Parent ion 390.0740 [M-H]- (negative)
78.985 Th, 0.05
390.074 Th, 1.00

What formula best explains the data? C15H16F3N3O4S. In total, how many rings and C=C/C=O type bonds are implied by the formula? 8. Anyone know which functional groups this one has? amide, sulfonamide, benzene ring, pyrazole, trifluoromethyl. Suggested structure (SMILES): n1(C(C)C(=O)NS(=O)(=O)c2cccc(OCC)c2)ccc(C(F)(F)F)n1. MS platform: Orbitrap ID-X. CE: NCE 20%.
